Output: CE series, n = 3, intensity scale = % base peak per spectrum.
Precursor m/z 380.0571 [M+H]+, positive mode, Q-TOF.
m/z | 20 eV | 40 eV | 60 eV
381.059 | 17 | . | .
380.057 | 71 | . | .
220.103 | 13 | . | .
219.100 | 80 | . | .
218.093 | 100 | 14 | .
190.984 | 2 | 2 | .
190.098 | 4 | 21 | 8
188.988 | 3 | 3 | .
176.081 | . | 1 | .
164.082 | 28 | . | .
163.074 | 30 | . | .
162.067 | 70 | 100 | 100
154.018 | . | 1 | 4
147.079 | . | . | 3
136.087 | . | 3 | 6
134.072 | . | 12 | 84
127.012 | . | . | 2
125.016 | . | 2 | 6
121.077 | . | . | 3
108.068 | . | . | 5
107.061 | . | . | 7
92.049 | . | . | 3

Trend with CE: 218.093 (C11H12N3O2+) dominant early, 162.067 (C8H8N3O+) dominant late.
- Fragment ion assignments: 218.093 C11H12N3O2+, 190.098 C10H12N3O+, 164.082 C8H10N3O+, 162.067 C8H8N3O+, 134.072 C7H8N3+
- Write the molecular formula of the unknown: C17H15Cl2N3O3
- Structure, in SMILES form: Cc1ccnc2c1NC(=O)CN2C(=O)C(C)Oc1cccc(Cl)c1Cl
- Compound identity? 4-[2-(2,3-dichlorophenoxy)propanoyl]-8-methyl-1H,2H,3H,4H-pyrido[2,3-b]pyrazin-2-one
